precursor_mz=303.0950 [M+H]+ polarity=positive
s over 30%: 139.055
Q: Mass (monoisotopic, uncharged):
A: 302.0889
Q: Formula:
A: C16H15FN2OS
Q: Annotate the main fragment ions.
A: 139.055 C8H8FO+
Q: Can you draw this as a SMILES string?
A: COc1ccc(CSc2nc3ccccc3n2C)cc1F
Q: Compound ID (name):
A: 2-[(3-fluoro-4-methoxybenzyl)sulfanyl]-1-methyl-1H-benzimidazole
Q: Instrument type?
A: Orbitrap ID-X
Q: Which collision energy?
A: NCE 20
